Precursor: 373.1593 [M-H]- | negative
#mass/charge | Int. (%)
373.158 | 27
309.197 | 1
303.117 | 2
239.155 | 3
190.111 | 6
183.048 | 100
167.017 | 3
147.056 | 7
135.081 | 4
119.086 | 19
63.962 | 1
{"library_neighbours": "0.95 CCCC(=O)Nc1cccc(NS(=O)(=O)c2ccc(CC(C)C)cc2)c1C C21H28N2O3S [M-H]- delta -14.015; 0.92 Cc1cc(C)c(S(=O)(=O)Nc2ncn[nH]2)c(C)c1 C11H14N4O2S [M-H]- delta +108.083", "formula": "C20H26N2O3S", "precursor_ion": "C20H25N2O3S-", "fragments": "190.111 C11H14N2O-, 183.048 C9H11O2S-, 147.056 C8H7N2O-, 119.086 C9H11-", "rdbe": "9", "smiles": "CCCC(=O)Nc1cccc(NS(=O)(=O)c2ccc(CCC)cc2)c1C", "instrument": "Bruker timsTOF Pro 2", "collision_energy": "40 eV", "ccs": "195.7"}
